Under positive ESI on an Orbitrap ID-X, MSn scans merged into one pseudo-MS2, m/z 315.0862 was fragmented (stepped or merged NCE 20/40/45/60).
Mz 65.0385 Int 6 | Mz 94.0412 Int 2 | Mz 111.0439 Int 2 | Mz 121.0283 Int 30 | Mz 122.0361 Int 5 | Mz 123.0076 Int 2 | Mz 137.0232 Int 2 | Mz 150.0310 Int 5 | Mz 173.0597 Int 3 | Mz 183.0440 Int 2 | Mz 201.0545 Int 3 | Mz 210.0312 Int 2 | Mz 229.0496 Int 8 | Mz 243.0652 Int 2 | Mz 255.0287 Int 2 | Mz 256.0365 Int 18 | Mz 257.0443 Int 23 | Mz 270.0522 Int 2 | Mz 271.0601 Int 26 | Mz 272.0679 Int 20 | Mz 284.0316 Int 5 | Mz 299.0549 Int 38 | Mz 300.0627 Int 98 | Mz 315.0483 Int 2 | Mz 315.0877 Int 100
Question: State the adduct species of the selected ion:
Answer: [M+H]+
Question: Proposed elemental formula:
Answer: C17H14O6
Question: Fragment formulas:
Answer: 300.0627 C16H12O6+; 299.0549 C16H11O6+; 271.0601 C15H11O5+
Question: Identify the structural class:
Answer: Phenylpropanoids and polyketides / Flavonoids
Question: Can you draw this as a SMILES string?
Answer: COc1cc(O)c2c(=O)c(OC)c(-c3ccc(O)cc3)oc2c1
Question: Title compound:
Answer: Kumatakenin
